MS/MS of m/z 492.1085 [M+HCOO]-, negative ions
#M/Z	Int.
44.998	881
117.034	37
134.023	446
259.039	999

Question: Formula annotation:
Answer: C23H18ClN5O3
Question: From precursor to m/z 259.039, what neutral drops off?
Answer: C12H11NO4
Question: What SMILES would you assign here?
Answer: O=C(NCCn1ncc2c(=O)n(Cc3cccc(Cl)c3)cnc21)c1cc2ccccc2o1
Question: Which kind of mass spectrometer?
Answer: Orbitrap ID-X
Question: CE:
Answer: 60% (normalized)
